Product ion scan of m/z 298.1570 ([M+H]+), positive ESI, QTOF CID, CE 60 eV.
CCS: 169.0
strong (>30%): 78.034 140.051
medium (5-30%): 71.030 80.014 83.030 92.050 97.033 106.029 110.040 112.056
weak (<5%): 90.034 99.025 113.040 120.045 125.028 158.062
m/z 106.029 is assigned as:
C6H4NO+
Neutral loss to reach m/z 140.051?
C7H14N2O2
Neutral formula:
C14H20FN3O3
What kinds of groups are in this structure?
methoxy; urea; pyridine; aryl fluoride
SMILES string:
COc1ccnc(CNC(=O)N2CCCOC(C)C2)c1F
Proper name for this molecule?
N-[(3-fluoro-4-methoxypyridin-2-yl)methyl]-2-methyl-1,4-oxazepane-4-carboxamide
